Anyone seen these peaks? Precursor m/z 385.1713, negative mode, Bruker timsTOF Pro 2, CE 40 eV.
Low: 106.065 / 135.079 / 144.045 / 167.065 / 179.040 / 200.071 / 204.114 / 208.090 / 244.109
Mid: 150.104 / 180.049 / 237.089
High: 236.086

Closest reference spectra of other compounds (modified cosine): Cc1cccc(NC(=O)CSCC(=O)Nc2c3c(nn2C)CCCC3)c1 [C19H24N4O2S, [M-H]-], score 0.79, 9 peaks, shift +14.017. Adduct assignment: [M-H]-. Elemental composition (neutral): C20H26N4O2S. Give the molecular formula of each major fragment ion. 236.086 C11H14N3OS-, 180.049 C9H10NOS-, 150.104 C8H12N3-. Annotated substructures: amide; thioether; benzene ring; pyrazole. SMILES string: Cc1ccc(NC(=O)CSC(C)C(=O)Nc2c3c(nn2C)CCCC3)cc1.
